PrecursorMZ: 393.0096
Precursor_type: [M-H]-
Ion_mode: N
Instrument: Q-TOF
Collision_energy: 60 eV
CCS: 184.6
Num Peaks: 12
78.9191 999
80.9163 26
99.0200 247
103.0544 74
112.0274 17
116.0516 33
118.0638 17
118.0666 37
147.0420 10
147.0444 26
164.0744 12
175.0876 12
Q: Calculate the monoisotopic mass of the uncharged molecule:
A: 394.0164
Q: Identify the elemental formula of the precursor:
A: C16H14BrN2O5-
Q: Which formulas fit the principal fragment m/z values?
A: 118.0666 C8H8N-; 116.0516 C8H6N-; 103.0544 C8H7-; 99.0200 C3H3N2O2-; 78.9191 Br-
Q: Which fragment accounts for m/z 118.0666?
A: C8H8N-
Q: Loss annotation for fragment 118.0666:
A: C8H6BrNO5
Q: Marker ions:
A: 78.9191 = bromide
Q: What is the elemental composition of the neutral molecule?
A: C16H15BrN2O5
Q: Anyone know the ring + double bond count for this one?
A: 10
Q: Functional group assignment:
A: carboxylic acid; amide; benzene ring; furan; aryl bromide
Q: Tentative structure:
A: O=C(CNC(=O)c1ccc(Br)o1)NC(Cc1ccccc1)C(=O)O
Q: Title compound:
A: 2-{2-[(5-bromofuran-2-yl)formamido]acetamido}-3-phenylpropanoic acid
